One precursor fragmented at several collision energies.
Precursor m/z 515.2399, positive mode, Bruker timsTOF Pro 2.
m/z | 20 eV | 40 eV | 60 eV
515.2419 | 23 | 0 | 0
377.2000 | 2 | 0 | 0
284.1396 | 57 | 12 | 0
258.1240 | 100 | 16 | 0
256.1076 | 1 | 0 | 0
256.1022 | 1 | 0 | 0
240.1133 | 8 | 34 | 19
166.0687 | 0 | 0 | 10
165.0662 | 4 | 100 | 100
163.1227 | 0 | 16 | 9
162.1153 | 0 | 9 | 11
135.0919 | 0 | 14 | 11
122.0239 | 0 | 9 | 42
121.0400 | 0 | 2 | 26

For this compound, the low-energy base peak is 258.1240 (C14H16N3O2+) and the high-energy base peak is 165.0662 (C8H9N2O2+).
ADDUCT: [2M+H]+
FRAGMENTS: 258.1240 C14H16N3O2+, 240.1133 C14H14N3O+, 165.0662 C8H9N2O2+, 135.0919 C8H11N2+, 122.0239 C6H4NO2+, 121.0400 C6H5N2O+
FORMULA: C14H15N3O2
SMILES: C1(C)c2cccn2CCN1C(=O)c1cccnc1O
